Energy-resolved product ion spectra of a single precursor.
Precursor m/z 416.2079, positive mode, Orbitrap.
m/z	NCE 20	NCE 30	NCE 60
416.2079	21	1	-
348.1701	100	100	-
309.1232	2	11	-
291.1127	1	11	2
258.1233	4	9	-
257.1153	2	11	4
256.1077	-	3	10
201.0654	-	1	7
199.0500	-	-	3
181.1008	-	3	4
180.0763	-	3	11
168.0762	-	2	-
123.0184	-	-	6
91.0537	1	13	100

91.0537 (C7H7+) becomes the base peak at high energy, while 348.1701 (C21H22N3O2+) holds that role at low energy.
ADDUCT	[M+H]+
FRAGMENTS	348.1701 C21H22N3O2+; 291.1127 C18H15N2O2+; 257.1153 C14H15N3O2+; 91.0537 C7H7+
FORMULA	C24H25N5O2
SMILES	c1ccc(COc2nn(Cc3ccccc3)cc2C(=O)NCCCn2ccnc2)cc1
